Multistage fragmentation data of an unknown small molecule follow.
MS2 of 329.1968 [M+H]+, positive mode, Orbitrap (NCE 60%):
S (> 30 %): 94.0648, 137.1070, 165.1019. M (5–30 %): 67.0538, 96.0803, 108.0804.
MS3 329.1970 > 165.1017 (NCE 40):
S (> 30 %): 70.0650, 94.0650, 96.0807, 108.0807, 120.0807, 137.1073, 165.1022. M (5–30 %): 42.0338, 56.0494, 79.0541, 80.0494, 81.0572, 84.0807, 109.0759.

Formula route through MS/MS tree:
C18H25N4O2+ -(C9H12N2O)-> C9H13N2O+
- Which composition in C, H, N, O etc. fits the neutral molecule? C18H24N4O2
- Report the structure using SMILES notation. Cc1c(C2CCN(C(=O)NCCc3ccccc3)CC2)noc1N
- Proper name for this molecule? 4-(5-AMINO-4-METHYL-1,2-OXAZOL-3-YL)-N-(2-PHENYLETHYL)PIPERIDINE-1-CARBOXAMIDE
